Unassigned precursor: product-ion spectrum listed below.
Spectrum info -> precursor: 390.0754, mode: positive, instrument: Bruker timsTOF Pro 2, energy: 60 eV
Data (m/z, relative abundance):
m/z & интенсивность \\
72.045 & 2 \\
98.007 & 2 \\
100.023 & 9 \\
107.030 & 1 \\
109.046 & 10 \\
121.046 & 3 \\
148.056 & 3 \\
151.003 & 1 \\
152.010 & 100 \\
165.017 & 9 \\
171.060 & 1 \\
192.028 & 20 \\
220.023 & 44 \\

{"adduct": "[M+H]+", "fragments": "220.023 C11H7FNOS+, 192.028 C10H7FNS+, 109.046 C7H6F+", "diagnostic_ions": "109.046 = fluorobenzyl", "formula": "C18H16FN3O2S2", "rdbe": "12", "smiles": "O=C(Cc1nc(-c2ccc(F)cc2)cs1)N1CCOC(c2nccs2)C1"}
